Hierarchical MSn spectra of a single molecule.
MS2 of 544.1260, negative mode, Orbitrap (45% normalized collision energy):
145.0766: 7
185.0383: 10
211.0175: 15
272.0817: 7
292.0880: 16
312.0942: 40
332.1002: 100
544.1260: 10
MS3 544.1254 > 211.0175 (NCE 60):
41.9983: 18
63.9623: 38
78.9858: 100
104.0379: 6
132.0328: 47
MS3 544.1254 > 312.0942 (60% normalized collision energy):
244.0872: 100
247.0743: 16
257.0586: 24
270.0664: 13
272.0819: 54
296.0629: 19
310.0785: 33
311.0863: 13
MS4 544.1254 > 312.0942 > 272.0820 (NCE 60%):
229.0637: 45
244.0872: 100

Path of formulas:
C25H21F3N5O4S- -(C17H14F3N3O)-> C8H7N2O3S-
1. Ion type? [M-H]-
2. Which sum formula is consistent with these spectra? C25H22F3N5O4S
3. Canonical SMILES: Cc1c(-c2ccnn2C)cc(C(=O)NCc2ccc(S(C)(=O)=O)cn2)c(=O)n1-c1cccc(C(F)(F)F)c1
